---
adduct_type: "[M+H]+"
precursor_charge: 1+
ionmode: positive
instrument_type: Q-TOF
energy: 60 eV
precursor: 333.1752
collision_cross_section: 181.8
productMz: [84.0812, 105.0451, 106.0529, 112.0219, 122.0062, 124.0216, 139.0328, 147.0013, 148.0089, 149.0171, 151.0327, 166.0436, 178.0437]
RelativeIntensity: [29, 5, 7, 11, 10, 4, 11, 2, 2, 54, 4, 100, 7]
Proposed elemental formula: C17H24N4OS. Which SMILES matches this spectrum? Cc1csc2ncnc(NC3CCN(C(=O)CC(C)C)CC3)c12.
